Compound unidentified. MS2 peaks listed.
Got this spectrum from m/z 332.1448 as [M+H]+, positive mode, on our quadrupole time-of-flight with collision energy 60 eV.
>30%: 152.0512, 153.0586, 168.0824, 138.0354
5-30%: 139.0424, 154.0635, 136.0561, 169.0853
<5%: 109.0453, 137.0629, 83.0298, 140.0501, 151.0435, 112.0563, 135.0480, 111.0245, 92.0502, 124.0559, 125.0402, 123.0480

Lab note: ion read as [M+H]+, so M = 332.1448 - 1.0073 = 331.1375 Da.
Elemental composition C14H22FN3O3S (+2.8 ppm, RDBE 5), picked from 50 formulas within 10 ppm.
Fragment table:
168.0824 C9H11FNO+, loss of C5H12N2O2S
152.0512 C8H7FNO+, loss of C6H16N2O2S
140.0501 C7H7FNO+, loss of C7H16N2O2S
138.0354 C7H5FNO+, loss of C7H18N2O2S
136.0561 C8H7FN+, loss of C6H16N2O3S
112.0563 C6H7FN+, loss of C8H16N2O3S
111.0245 C6H4FO+, loss of C8H19N3O2S
109.0453 C7H6F+, loss of C7H17N3O3S; fluorobenzyl
83.0298 C5H4F+, loss of C9H19N3O3S
Here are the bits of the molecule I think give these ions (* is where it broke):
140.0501 *N(*)c1ccc(F)cc1OC
138.0354 *N(*)c1ccc(F)cc1OC
111.0245 *Oc1cc(F)ccc1*
Identified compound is 4-(4-fluoro-2-methoxyphenyl)-N-propylpiperazine-1-sulfonamide; C14H22FN3O3S; CCCNS(=O)(=O)N1CCN(c2ccc(F)cc2OC)CC1
